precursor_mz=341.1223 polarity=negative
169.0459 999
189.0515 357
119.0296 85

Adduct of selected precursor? [M-H]-. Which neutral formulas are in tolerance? C18H16F2N4O (+1.0 ppm), C17H23FO4S (-1.6 ppm), C17H18N4O4 (-9.4 ppm); 71 CHNOPSFCl formulas within 10 ppm. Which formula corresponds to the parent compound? C18H16F2N4O. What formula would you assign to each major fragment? 189.0515 C12H7F2-; 169.0459 C12H6F-. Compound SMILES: Cc1nnc(CNC(=O)c2ccc(-c3ccc(F)cc3)cc2F)n1C. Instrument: Bruker timsTOF Pro 2. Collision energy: 40 eV. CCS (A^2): 188.2.
